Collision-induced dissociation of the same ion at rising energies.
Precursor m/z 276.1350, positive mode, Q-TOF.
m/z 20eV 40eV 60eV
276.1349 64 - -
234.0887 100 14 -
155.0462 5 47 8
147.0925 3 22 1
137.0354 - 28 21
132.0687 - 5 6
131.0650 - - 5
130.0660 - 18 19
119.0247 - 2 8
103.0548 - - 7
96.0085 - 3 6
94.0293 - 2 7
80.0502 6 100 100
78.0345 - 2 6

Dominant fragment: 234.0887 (C11H12N3O3+) at low energy, 80.0502 (C5H6N+) at high energy.
1. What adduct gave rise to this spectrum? [M+H]+
2. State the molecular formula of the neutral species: C14H17N3O3
3. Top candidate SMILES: CC1=C(C(=O)OC(C)C)C(c2cccnc2)NC(=O)N1
